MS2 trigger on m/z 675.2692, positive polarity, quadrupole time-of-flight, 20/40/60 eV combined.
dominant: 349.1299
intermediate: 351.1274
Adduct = [2M+Na]+
Formula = C16H23ClN2O3
